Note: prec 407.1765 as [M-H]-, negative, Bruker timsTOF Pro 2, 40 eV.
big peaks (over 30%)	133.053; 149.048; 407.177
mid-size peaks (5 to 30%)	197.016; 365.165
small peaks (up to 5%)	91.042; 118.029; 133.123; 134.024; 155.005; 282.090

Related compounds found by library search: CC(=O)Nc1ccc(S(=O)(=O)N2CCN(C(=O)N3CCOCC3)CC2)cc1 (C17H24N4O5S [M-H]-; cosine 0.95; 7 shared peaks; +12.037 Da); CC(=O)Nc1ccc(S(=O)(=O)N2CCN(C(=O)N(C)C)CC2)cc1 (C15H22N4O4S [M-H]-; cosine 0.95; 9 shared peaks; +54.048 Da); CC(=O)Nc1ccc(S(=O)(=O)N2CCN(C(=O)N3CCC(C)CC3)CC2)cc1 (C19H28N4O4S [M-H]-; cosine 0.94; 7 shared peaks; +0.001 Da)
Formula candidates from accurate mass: C19H34ClO5P (+1.3 ppm), C19H28N4O4S (+1.6 ppm), C21H32ClF3S (-6.8 ppm), C24H28N2O2S (-8.3 ppm); 116 CHNOPSFCl formulas within 10 ppm
Empirical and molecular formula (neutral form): C19H28N4O4S
Label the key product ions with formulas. 365.165 C17H25N4O3S-; 118.029 C7H4NO-
Which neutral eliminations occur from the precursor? C2H2O (ketene) to 365.165
Functional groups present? amide, sulfonamide, urea, benzene ring, piperazine
Proposed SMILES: CC(=O)Nc1ccc(S(=O)(=O)N2CCN(C(=O)N3CCCCCC3)CC2)cc1
